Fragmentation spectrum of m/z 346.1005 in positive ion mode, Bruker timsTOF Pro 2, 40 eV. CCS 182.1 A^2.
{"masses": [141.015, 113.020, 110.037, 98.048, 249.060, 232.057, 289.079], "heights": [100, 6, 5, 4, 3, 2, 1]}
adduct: [M+H]+
formula: C17H13F2N3O3
fragments: 141.015 C7H3F2O+, 113.020 C6H3F2+, 98.048 C4H6N2O+
groups: amide, benzene ring, aryl fluoride
smiles: Cc1noc(COc2ccc(NC(=O)c3cc(F)ccc3F)cc2)n1
